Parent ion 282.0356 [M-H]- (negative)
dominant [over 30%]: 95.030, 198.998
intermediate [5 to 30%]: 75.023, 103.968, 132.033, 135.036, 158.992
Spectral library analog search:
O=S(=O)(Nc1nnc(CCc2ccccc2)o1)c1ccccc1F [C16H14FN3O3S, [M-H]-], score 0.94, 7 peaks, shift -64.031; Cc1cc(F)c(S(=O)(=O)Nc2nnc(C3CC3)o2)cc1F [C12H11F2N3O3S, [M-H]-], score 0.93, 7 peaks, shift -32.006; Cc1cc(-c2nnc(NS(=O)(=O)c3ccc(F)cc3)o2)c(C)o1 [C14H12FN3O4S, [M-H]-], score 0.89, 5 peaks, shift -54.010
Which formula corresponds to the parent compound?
C11H10FN3O3S
Annotate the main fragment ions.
158.992 C6H4FO2S-, 95.030 C6H4F-, 75.023 C6H3-
What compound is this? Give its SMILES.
n1nc(NS(=O)(=O)c2ccccc2F)oc1C1CC1
MS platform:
Bruker timsTOF Pro 2
Energy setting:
40 eV
Collision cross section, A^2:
160.1
